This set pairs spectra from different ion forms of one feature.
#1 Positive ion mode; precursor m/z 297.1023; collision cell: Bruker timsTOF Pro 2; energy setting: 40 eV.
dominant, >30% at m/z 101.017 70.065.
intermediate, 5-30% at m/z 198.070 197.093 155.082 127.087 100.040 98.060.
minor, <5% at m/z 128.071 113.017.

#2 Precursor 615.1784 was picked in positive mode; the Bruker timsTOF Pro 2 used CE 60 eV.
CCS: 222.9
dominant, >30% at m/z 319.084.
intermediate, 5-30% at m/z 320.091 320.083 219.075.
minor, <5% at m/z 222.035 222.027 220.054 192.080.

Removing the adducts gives 296.0950 from 297.1023 as [M+H]+; 296.0946 from 615.1784 as [2M+Na]+.
1. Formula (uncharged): C12H16N4O3S
2. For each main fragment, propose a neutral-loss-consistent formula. from the [2M+Na]+ precursor, 319.084 C12H16N4NaO3S+
3. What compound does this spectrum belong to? 1-(2-acetamidoacetyl)-N-(1,3-thiazol-2-yl)pyrrolidine-2-carboxamide
4. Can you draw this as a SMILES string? CC(=O)NCC(=O)N1CCCC1C(=O)Nc1nccs1
